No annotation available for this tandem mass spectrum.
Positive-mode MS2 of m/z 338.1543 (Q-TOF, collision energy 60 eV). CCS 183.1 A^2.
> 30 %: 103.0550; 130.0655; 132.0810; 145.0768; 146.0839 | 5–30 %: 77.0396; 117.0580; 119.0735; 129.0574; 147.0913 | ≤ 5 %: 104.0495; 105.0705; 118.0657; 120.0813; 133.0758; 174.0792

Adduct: [M+H]+
Fragments: 132.0810 C9H10N+, 130.0655 C9H8N+, 103.0550 C8H7+
Diagnostic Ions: 77.0396 = phenyl
Formula: C16H23N3O3S
Groups: aniline nitrogen, sulfonamide, urea, benzene ring, prenyl
Smiles: CC(C)=CCNC(=O)N1CCc2c(cccc2NS(C)(=O)=O)C1
